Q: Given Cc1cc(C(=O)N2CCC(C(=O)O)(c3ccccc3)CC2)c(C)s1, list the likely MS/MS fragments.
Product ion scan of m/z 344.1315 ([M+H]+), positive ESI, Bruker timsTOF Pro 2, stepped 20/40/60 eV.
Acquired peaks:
       M/Z     I(rel) annotation
  139.0217        999    C7H7OS+
  344.1322        146 C19H22NO3S+
  111.0268        121     C6H7S+
  141.0184         57
  160.1124         47   C11H14N+
   77.0386         39      C6H5+
  298.1257         33 C18H20NOS+
   67.0543         27      C5H7+
  188.1073         23  C12H14NO+
   78.0462         21      C6H6+
